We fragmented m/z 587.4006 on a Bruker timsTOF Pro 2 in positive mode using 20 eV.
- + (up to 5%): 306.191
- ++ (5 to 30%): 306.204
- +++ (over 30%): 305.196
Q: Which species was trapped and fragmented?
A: [2M+Na]+
Q: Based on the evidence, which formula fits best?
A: C14H26N4O2
Q: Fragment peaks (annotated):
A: 305.196 C14H26N4NaO2+
